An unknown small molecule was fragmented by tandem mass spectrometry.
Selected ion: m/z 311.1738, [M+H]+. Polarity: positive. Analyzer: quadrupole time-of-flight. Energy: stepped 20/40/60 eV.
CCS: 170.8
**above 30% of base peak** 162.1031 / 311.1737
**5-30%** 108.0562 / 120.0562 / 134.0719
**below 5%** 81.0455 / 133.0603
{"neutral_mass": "310.1654", "precursor_ion": "C15H19N8+", "fragments": "162.1031 C9H12N3+; 120.0562 C6H6N3+; 108.0562 C5H6N3+", "formula": "C15H18N8", "rdbe": "11", "groups": "aniline nitrogen; pyrrolidine; pyrazole; pyrimidine", "smiles": "Cn1ncc2c(NCC3CCCN3c3cccnn3)ncnc21", "name": "1-methyl-N-{[1-(pyridazin-3-yl)pyrrolidin-2-yl]methyl}-1H-pyrazolo[3,4-d]pyrimidin-4-amine"}
